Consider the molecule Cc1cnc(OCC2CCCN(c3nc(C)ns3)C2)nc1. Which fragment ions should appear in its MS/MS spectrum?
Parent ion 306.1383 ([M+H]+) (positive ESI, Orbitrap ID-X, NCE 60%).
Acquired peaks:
| mz | Int. |
| ---: | ---: |
| 67.0539 | 3 |
| 69.0444 | 3 |
| 69.0695 | 8 |
| 74.0054 | 3 |
| 79.0539 | 4 |
| 81.0695 | 7 |
| 96.0804 | 5 |
| 101.0164 | 14 |
| 111.0549 | 4 |
| 122.0835 | 4 |
| 123.0913 | 4 |
| 128.0274 | 11 |
| 128.0525 | 25 |
| 142.0430 | 100 |
| 155.0633 | 8 |
| 168.0587 | 3 |
| 196.0901 | 32 |
